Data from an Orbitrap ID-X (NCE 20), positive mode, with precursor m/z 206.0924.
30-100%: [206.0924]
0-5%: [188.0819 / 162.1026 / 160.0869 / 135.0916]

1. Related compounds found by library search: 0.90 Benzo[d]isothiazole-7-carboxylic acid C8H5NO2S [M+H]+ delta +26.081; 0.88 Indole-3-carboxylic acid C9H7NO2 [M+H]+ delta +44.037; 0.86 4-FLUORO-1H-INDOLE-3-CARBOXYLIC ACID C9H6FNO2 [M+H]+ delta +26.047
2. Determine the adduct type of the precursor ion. [M+H]+
3. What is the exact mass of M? 205.0851
4. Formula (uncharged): C10H11N3O2
5. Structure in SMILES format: CC(C)c1ccnc2cc(C(=O)O)nn12
